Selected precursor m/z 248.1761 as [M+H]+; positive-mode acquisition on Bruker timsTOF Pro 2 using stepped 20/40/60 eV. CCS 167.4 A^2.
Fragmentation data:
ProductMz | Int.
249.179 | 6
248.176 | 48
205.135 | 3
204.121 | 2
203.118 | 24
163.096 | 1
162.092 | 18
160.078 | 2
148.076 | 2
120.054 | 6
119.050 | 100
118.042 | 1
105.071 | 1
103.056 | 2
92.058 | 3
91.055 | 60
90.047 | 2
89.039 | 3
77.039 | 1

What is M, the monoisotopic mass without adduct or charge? 247.1685
So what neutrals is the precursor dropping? C2H7N (dimethylamine or ethylamine) to 203.118
Key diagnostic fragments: 91.055 = benzyl/tropylium
Give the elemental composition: C14H21N3O
Rings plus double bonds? 6
Groups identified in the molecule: amide; primary amine; tertiary amine; benzene ring; pyrrolidine
What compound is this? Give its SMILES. CN(C)Cc1cccc(C(=O)N2CCC(N)C2)c1
